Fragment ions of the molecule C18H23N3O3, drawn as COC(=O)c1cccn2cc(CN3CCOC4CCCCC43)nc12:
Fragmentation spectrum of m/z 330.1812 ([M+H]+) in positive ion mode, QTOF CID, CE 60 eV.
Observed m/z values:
163.051[1.00] C8H7N2O2+; 189.067[0.94] C10H9N2O2+; 131.061[0.72] C8H7N2+; 131.025[0.56] C7H3N2O+; 145.040[0.53] C8H5N2O+; 104.050[0.44]; 92.050[0.37] C6H6N+; 103.030[0.22]
Collision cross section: 178.8
